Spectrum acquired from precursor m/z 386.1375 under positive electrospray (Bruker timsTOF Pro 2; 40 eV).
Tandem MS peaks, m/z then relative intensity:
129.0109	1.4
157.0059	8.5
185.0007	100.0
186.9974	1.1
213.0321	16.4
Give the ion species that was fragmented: [M+H]+. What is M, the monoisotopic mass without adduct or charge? 385.1292. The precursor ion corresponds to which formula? C18H25ClNO6+. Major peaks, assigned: 213.0321 C10H10ClO3+, 185.0007 C8H6ClO3+, 157.0059 C7H6ClO2+. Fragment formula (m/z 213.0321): C10H10ClO3+. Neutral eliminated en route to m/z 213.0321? C8H15NO3. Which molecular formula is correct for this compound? C18H24ClNO6. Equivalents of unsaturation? 7. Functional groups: carboxylic acid, amide, methoxy, benzene ring, aryl chloride. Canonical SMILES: CCOc1c(Cl)cc(C(=O)N(CCC(=O)O)C2CCOCC2)cc1OC.
